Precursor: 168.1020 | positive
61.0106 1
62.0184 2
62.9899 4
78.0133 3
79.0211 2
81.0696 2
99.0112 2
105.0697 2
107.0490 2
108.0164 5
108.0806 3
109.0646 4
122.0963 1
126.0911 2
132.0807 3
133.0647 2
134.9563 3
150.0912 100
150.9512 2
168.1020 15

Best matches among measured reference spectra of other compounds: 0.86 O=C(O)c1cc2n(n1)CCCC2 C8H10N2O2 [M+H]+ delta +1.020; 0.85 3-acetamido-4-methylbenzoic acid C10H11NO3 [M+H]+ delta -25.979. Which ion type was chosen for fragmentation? [M+H]+. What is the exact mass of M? 167.0946. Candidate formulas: C9H13NO2 (+0.6 ppm). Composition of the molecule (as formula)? C9H13NO2. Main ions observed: 150.0912 C9H12NO+, 109.0646 C7H9O+, 108.0806 C7H10N+. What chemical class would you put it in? Hydropyridines. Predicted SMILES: O=C1CC(C)NC(C)=C1C(C)=O. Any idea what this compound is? (2R)-5-acetyl-2,6-dimethyl-2,3-dihydro-1H-pyridin-4-one. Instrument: Orbitrap ID-X. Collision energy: NCE 30%.
